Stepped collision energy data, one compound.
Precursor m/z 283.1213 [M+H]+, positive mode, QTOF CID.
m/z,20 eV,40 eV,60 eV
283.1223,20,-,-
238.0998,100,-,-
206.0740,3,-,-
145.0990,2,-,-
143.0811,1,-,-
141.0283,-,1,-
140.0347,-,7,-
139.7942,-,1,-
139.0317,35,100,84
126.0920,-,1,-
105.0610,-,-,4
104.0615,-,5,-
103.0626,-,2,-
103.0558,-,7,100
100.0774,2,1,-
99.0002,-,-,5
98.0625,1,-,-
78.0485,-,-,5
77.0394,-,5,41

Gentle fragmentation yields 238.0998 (C13H17ClNO+) as the main ion, while stronger fragmentation makes 103.0558 (C8H7+) the main ion.
What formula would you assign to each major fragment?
238.0998 C13H17ClNO+, 139.0317 C8H8Cl+, 103.0558 C8H7+, 77.0394 C6H5+
From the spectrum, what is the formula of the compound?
C14H19ClN2O2
Compound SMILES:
COC1CC(C(N)=O)N(Cc2ccc(C)c(Cl)c2)C1
Proper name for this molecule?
(2S,4S)-1-[(3-chloro-4-methylphenyl)methyl]-4-methoxypyrrolidine-2-carboxamide
